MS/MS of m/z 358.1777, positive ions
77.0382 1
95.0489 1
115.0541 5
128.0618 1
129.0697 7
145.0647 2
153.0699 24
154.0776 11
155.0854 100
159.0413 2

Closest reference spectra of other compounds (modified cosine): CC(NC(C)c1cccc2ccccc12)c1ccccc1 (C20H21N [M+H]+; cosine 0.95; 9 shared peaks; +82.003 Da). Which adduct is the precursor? [M+H]+. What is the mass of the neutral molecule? 357.1704. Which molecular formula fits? C22H22F3N. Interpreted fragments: 155.0854 C12H11+, 154.0776 C12H10+, 153.0699 C12H9+, 129.0697 C10H9+, 115.0541 C9H7+. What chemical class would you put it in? Benzenoids / Naphthalenes. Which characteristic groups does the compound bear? secondary amine, benzene ring, trifluoromethyl. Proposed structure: CC(NCCCc1cccc(C(F)(F)F)c1)c1cccc2ccccc12. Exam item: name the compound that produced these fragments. Cinacalcet. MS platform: Orbitrap ID-X. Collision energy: 60% (normalized).
